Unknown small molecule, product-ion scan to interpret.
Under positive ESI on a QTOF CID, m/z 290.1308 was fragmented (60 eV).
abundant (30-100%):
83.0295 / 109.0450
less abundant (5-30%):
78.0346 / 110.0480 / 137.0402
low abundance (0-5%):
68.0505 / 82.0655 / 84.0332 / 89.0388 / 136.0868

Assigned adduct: [M+H]+. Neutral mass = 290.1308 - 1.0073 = 289.1235 Da.
25 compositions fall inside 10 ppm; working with C15H16FN3O2 (+3.0 ppm; RDBE 9).
Observed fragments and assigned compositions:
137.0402 C8H6FO+, loss of C7H11N3O
109.0450 C7H6F+, loss of C8H11N3O2; fluorobenzyl
89.0388 C7H5+, loss of C8H12FN3O2
Fragment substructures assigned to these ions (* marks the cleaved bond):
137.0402 *C(=O)c1cc(C)cc(F)c1
109.0450 *c1cc(C)cc(F)c1
89.0388 *c1cc(*)cc(C)c1
Identified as (4-cyclopropyl-5-methyl-4H-1,2,4-triazol-3-yl)methyl 3-fluoro-5-methylbenzoate (C15H16FN3O2); SMILES: Cc1cc(F)cc(C(=O)OCc2nnc(C)n2C2CC2)c1
Positional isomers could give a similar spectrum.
